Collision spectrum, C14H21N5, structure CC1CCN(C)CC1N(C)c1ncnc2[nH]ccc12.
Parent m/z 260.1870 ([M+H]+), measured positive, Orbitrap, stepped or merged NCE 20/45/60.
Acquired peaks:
# ABUNDANT (> 30 %)
112.1119 [C7H14N+]; 260.1869 [C14H22N5+]
# LESS ABUNDANT (5–30 %)
44.0494 [C2H6N+]; 69.0696 [C5H9+]; 70.0649 [C4H8N+]; 173.0825 [C9H9N4+]
# LOW ABUNDANCE (≤ 5 %)
42.0337 [C2H4N+]; 83.0727 [C5H9N+]; 84.0806 [C5H10N+]; 97.0884 [C6H11N+]; 98.0962 [C6H12N+]; 149.0822 [C7H9N4+]
